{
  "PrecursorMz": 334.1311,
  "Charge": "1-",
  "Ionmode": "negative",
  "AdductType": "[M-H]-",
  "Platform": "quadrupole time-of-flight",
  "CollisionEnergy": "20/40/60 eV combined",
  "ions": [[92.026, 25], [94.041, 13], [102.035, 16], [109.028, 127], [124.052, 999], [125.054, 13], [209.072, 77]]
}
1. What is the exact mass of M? 335.1382
2. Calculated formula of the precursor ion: C18H16N5O2-
3. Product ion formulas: 209.072 C13H9N2O-; 124.052 C5H6N3O-
4. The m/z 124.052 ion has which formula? C5H6N3O-
5. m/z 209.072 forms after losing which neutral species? C5H7N3O
6. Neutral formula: C18H17N5O2
7. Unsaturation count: 13
8. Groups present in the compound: methoxy, urea, benzene ring, pyridine, pyrimidine
9. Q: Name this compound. 3-(2-methoxypyrimidin-4-yl)-1-[phenyl(pyridin-4-yl)methyl]urea
10. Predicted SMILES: c1cnc(OC)nc1NC(=O)NC(c1ccccc1)c1ccncc1
